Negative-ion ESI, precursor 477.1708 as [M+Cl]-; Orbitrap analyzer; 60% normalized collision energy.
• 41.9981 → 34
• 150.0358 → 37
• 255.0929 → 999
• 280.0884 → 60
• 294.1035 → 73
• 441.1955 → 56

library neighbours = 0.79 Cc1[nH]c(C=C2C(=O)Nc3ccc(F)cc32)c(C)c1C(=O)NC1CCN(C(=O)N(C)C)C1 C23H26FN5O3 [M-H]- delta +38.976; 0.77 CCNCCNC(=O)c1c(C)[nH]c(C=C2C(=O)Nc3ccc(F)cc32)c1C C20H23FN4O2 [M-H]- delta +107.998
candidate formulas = C23H27FN4O4 (-0.5 ppm), C20H36F2O4S2 (-2.1 ppm), C19H36Cl2N2O5 (+2.9 ppm), C16H32FN4O7P (+4.8 ppm); 77 CHNOPSFCl formulas within 5 ppm
formula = C23H27FN4O4
smiles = C1COCCN1CC(O)CNC(=O)c1c(C)[nH]c(C=C2C(=O)Nc3ccc(F)cc32)c1C
